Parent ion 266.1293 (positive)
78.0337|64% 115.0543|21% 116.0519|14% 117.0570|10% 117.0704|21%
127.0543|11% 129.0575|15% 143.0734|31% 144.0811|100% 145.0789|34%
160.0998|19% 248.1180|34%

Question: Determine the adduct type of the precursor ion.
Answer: [M+H]+
Question: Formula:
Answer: C16H15N3O
Question: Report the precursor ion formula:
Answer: C16H16N3O+
Question: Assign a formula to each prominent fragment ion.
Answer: 248.1180 C16H14N3+, 144.0811 C10H10N+, 78.0337 C5H4N+
Question: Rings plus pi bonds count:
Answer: 11
Question: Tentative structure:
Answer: CCn1ccc2cc(NC(=O)c3ccccn3)ccc21
Question: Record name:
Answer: N-(1-ethyl-1H-indol-5-yl)pyridine-2-carboxamide
Question: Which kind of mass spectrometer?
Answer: Bruker timsTOF Pro 2
Question: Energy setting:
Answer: 40 eV
Question: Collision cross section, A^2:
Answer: 163.7
